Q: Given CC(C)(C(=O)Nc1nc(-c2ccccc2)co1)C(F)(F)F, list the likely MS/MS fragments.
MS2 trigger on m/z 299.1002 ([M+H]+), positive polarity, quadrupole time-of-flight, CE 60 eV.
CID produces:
> 30 % at m/z 71.030 [C4H4F+] 91.036 [C4H5F2+].
5–30 % at m/z 69.993 89.039 91.055 104.050 116.050 [C8H6N+] 117.057 [C8H7N+].
Collision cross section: 164.6
